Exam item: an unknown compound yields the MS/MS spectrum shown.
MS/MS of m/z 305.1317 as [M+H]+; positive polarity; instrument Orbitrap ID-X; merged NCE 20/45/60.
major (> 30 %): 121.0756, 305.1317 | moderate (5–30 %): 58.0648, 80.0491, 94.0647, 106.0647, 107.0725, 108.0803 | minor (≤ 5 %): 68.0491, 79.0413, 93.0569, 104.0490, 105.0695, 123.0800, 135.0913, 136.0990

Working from [M+H]+: M = 305.1317 - 1.0073 = 304.1244 Da.
formula_candidates=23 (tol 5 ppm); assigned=C16H20N2O2S; error=-0.4 ppm; rdbe=8
The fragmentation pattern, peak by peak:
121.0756 C7H9N2+, loss of C9H12O2S
108.0803 C7H10N+, loss of C9H11NO2S
107.0725 C7H9N+, loss of C9H12NO2S
106.0647 C7H8N+, loss of C9H13NO2S
94.0647 C6H8N+, loss of C10H13NO2S
80.0491 C5H6N+, loss of C11H15NO2S
58.0648 C3H8N+, loss of C13H13NO2S
Substructures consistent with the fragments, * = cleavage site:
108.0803 *C(C)c1cccnc1
107.0725 *C(C)c1cccnc1
106.0647 *C(C)c1cccnc1
94.0647 *C(*)c1cccnc1
Formula C16H20N2O2S - structure Cc1ccc(C)c(S(=O)(=O)N(C)C(C)c2cccnc2)c1.
